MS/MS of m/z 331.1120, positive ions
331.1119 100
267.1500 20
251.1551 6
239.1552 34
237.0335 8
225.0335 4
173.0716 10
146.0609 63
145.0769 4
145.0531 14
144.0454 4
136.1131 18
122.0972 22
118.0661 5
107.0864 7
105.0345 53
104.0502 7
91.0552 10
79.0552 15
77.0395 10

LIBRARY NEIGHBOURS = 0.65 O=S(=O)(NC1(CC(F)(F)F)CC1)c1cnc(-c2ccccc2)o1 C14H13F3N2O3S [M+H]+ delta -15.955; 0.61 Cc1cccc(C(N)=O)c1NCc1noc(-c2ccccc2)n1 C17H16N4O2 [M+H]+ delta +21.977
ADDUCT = [M+H]+
NEUTRAL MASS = 330.1038
CANDIDATE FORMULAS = C14H16F6O2 (-2.2 ppm), C17H18N2O3S (+2.8 ppm), C15H20FO5P (+4.5 ppm), C17H18F4S (-5.5 ppm), C11H23ClN2O5S (+9.4 ppm); 74 CHNOPSFCl formulas within 10 ppm
FORMULA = C17H18N2O3S
SMILES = O=S(=O)(c1cnc(-c2ccccc2)o1)N1CC2CC3CC2C1C3
INSTRUMENT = Bruker timsTOF Pro 2
COLLISION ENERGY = 40 eV
CCS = 179.6
